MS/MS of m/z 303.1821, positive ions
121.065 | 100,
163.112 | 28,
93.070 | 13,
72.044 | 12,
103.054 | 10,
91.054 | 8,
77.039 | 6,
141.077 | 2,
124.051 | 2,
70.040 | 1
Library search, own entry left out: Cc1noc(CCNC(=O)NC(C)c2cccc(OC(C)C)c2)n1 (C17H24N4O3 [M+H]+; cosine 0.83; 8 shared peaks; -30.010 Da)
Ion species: [M+H]+
So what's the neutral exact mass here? 302.1743
Formulas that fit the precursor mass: C9H22N10S (-0.5 ppm), C16H22N4O2 (+1.8 ppm), C14H27N2O3P (-3.7 ppm), C15H27ClN2O2 (-4.2 ppm), C11H23ClN8 (+4.6 ppm); 16 CHNOPSFCl formulas within 10 ppm
Chemical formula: C16H22N4O2
Hallmark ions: 91.054 = benzyl/tropylium; 77.039 = phenyl
Which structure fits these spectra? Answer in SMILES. c1cc(OC(C)C)cc(C(C)NC(=O)CCn2cncn2)c1
MS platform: Bruker timsTOF Pro 2
Collision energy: 40 eV
CCS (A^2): 165.6
